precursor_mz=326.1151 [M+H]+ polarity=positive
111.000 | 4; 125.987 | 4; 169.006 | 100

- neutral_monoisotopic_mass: 325.1081
- Possible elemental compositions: C15H20NO5P (-0.3 ppm), C16H20ClNO4 (-0.8 ppm), C14H16FN3O5 (+1.3 ppm), C12H18F3N3O2S (+2.0 ppm); 56 CHNOPSFCl formulas within 10 ppm
- Which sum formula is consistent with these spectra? C16H20ClNO4
- Give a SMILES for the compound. COc1cc(Cl)ccc1C(=O)N1CCCC(CCC(=O)O)C1
- MS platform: Bruker timsTOF Pro 2
- Which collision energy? 40 eV
- Collision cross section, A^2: 172.6
